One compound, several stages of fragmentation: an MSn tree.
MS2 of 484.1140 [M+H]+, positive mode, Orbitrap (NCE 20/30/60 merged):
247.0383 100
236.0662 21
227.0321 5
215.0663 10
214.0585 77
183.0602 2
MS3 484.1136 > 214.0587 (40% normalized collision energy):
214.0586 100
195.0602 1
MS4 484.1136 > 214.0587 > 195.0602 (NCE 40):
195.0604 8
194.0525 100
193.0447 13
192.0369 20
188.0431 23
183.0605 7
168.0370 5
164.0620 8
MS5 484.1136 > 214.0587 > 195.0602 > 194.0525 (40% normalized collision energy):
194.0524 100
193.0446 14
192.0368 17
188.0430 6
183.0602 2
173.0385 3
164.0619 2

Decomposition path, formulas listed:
C24H20F2N3O4S+ -(C10H12N3O4S)-> C14H8F2+ -(F)-> C14H8F+ -(H)-> C14H7F+
State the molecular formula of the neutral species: C24H19F2N3O4S
Write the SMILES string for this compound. O=C1c2c(O)c(=O)ccn2N(C2c3ccccc3SCc3c2ccc(F)c3F)C2COCCN12
Compound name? Baloxavir
